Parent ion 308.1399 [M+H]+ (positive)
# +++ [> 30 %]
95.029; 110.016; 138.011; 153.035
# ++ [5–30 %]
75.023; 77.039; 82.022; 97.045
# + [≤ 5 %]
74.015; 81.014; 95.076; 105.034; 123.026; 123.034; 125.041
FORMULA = C15H18FN3O3
DIAGNOSTIC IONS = 77.039 = phenyl
SMILES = COc1ccc(F)cc1C(=O)N1CCC2C(C1)NC(=O)N2C
INSTRUMENT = Bruker timsTOF Pro 2
COLLISION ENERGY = 60 eV
CCS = 161.5
